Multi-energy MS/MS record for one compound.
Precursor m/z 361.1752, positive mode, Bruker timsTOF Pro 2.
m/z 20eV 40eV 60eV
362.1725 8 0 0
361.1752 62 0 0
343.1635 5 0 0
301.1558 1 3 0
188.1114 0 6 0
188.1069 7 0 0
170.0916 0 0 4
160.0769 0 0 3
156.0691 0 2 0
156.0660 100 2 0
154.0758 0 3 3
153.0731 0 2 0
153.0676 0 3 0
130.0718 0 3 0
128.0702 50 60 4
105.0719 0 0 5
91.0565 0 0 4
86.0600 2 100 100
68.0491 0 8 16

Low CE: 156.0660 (C8H9N2Na+) most intense. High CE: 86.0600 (C4H8NO+) most intense.
ADDUCT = [M+Na]+
FRAGMENTS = 156.0660 C8H9N2Na+; 86.0600 C4H8NO+; 68.0491 C4H6N+
FORMULA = C18H22N6O
SMILES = CCc1nc2n(n1)CCCC2NC(=O)NC(C)c1cccc(C#N)c1
